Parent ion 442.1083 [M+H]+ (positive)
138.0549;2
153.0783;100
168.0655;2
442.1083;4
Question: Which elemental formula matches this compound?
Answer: C21H19N3O6S
Question: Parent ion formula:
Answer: C21H20N3O6S+
Question: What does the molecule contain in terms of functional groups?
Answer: lactam; methoxy; aniline nitrogen; sulfonamide; benzene ring; pyridine
Question: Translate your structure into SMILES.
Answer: COc1ccc(OC)c(NS(=O)(=O)c2ccc3c(c2)C(=O)N(C)c2ncccc2O3)c1
Question: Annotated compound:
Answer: N-(2,5-dimethoxyphenyl)-11-methyl-10-oxo-10,11-dihydropyrido[3,2-b][1,4]benzoxazepine-8-sulfonamide
Question: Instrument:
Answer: Orbitrap ID-X
Question: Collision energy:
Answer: NCE 15%
